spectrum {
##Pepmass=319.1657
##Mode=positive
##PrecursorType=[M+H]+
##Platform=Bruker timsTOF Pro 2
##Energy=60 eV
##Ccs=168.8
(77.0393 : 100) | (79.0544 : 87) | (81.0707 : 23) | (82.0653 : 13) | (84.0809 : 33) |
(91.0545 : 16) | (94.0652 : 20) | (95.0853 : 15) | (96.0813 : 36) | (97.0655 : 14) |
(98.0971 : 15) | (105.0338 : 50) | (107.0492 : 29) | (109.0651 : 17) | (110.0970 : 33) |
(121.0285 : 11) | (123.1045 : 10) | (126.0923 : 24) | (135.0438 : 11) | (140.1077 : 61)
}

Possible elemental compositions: C17H22N2O4 (+1.5 ppm), C20H21F3 (-3.5 ppm), C16H27ClO4 (-4.3 ppm), C17H25ClF2O (+7.0 ppm); 34 CHNOPSFCl formulas within 10 ppm
Determine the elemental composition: C17H22N2O4
Major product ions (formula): 140.1077 C8H14NO+; 105.0338 C7H5O+; 96.0813 C6H10N+; 79.0544 C6H7+; 77.0393 C6H5+
Structure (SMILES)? NC(=O)c1cccc(OCC(=O)N2CCCC3(CCOC3)C2)c1
